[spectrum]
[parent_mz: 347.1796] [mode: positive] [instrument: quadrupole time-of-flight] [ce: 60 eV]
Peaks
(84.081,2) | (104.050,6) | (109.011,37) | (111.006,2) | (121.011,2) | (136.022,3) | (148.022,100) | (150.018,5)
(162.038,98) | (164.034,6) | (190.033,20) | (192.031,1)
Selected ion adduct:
[M+H]+
What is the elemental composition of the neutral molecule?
C19H26N2O2S
Translate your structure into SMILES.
CC(C)COC1CCN(C(=O)CCc2nc3ccccc3s2)CC1
